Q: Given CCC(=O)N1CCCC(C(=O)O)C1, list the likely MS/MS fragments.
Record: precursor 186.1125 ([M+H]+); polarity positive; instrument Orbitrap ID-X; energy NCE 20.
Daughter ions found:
57.033 | 11 = C3H5O+
84.081 | 27 = C5H10N+
112.076 | 72 = C6H10NO+
130.086 | 100 = C6H12NO2+
140.107 | 51 = C8H14NO+
168.102 | 91 = C9H14NO2+
186.112 | 44 = C9H16NO3+
